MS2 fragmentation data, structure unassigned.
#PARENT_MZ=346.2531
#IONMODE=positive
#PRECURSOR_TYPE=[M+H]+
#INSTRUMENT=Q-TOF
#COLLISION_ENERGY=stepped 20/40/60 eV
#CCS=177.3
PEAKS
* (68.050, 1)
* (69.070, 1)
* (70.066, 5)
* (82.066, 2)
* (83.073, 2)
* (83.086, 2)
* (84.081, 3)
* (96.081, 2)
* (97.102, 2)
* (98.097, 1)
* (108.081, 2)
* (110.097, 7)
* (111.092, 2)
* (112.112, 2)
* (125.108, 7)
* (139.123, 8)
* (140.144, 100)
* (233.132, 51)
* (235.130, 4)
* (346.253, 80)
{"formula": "C17H35N3O2S", "name": "N-{1-[2-(3,5-dimethylpiperidin-1-yl)ethyl]piperidin-4-yl}-N-methylethane-1-sulfonamide", "smiles": "CCS(=O)(=O)N(C)C1CCN(CCN2CC(C)CC(C)C2)CC1"}
